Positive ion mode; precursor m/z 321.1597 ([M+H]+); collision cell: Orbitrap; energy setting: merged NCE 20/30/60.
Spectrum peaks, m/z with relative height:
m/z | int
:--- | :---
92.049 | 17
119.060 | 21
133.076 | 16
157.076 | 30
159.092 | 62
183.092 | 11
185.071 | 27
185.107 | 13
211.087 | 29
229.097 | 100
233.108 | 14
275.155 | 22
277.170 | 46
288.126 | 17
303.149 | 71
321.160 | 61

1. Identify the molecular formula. C20H20N2O2
2. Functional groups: lactone; aniline nitrogen; benzene ring
3. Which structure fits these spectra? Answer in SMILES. Cc1ccc(C2Nc3ccccc3NC3=C2C(=O)OC(C)C3)cc1
4. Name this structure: 3-methyl-11-(4-methylphenyl)-4,5,10,11-tetrahydropyrano[4,3-b][1,5]benzodiazepin-1(3H)-one
